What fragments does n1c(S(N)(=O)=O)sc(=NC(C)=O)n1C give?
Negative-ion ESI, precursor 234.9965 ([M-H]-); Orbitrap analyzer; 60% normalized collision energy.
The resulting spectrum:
(77.9649 56) (NO2S-);(57.9751 100)
